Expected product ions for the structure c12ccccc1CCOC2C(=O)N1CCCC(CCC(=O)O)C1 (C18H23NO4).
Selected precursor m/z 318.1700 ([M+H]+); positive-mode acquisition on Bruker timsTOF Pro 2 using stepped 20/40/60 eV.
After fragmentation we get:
+++ [above 30% of base peak]: 133.066 [C9H9O+]. ++ [5-30%]: 105.070 [C8H9+], 115.055 [C9H7+], 318.170 [C18H24NO4+]. + [below 5%]: 77.039 [C6H5+], 79.055 [C6H7+], 91.055 [C7H7+], 103.055 [C8H7+].
Collision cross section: 171.5
